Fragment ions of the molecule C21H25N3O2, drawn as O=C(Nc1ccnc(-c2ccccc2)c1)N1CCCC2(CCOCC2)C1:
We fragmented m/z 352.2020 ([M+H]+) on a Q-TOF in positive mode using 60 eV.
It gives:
197.0719:100[C12H9N2O+] 172.0767:3 119.0249:13[C6H3N2O+] 115.0552:2 110.0974:2[C7H12N+] 93.0706:2[C7H9+] 91.0298:2[C5H3N2+]
Collision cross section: 191.9
